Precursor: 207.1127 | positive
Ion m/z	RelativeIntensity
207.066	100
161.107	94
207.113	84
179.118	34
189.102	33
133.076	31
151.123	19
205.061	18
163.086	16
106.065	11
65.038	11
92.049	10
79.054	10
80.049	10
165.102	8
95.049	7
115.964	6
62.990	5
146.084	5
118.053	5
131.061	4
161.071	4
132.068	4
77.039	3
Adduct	[M+H-H2O]+
Formula	C11H16N2O3
Precursor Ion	C11H15N2O2+
Fragments	189.102 C11H13N2O+; 179.118 C10H15N2O+; 161.107 C10H13N2+
Neutral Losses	H2O (water) to 189.102; CO (carbon monoxide) to 179.118; CH2O2 (formic acid (or H2O + CO)) to 161.107
Groups	carboxylic acid, pyrazole
Smiles	CCn1cc(C(=O)O)c(C2CCOCC2)n1
Instrument	Orbitrap ID-X, MSn scans merged into one pseudo-MS2
Collision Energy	NCE 20/30/40/60 merged
